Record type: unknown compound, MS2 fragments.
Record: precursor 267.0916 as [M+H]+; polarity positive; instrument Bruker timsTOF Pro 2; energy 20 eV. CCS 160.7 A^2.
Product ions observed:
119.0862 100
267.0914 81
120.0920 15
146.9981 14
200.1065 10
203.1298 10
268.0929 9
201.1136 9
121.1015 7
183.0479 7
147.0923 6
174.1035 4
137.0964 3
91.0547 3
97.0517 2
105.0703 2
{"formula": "C11H14N4O2S", "smiles": "Cc1cc(C)c(S(=O)(=O)Nc2ncn[nH]2)c(C)c1", "name": "2,4,6-trimethyl-N-(1H-1,2,4-triazol-3-yl)benzene-1-sulfonamide"}
